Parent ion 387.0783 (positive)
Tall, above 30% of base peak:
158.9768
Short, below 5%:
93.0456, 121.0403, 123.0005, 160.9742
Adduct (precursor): [M+H]+. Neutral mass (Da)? 386.0701. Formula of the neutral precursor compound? C19H16Cl2N4O. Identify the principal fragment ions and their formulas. 158.9768 C7H5Cl2+. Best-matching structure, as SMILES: Cc1cnc(C(=O)N(Cc2ccc(Cl)c(Cl)c2)Cc2ccccn2)cn1. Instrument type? Bruker timsTOF Pro 2. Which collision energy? 40 eV. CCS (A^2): 183.6.
